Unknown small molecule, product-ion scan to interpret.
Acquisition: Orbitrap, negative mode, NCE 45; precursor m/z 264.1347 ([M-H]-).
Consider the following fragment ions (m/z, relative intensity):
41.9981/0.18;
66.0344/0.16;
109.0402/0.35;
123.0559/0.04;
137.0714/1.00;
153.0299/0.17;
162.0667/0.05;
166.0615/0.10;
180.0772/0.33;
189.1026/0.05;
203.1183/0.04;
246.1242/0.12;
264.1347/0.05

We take [M-H]-, so the intact neutral weighs 264.1347 + 1.0073 = 265.1420 Da.
Mass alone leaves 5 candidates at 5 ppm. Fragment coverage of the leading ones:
C8H20ClN7O +0.7 ppm, 28%
C7H20N7O2P +1.4 ppm, 84%
C11H21F2N3S -1.7 ppm, 13%
C13H19N3O3 -2.5 ppm, 100%
C13H22ClF2N +4.1 ppm, 6%
The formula C13H19N3O3 best accounts for the observed fragments, at -2.5 ppm and RDBE 6.
Assign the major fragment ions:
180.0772 C8H10N3O2-, loss of C5H8O
137.0714 C7H9N2O-, loss of C6H9NO2
109.0402 C5H5N2O-, loss of C8H13NO2
66.0344 C4H4N-, loss of C9H14N2O3
41.9981 CNO-, loss of C12H18N2O2; cyanate
Assign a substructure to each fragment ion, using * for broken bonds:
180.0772 *CN(C)C(=O)c1cc(C(N)=O)c[nH]1
137.0714 *CN(C)C(=O)c1cc(*)c[nH]1
109.0402 *c1cc(C(N)=O)c[nH]1
66.0344 *c1c[nH]c(*)c1
Structure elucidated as CN(CC1(O)CCCC1)C(=O)c1cc(C(N)=O)c[nH]1; its formula is C13H19N3O3.
